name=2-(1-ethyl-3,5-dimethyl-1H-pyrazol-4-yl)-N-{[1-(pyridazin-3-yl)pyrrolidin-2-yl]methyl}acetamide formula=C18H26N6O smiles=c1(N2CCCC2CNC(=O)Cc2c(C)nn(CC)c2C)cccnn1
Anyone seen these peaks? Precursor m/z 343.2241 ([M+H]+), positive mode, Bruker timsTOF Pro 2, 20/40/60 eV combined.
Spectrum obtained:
# Large
109.076 137.108 162.103 343.225
# Medium
108.056 120.056 179.130
# Small
134.072 165.103
Ion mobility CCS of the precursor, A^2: 187.0
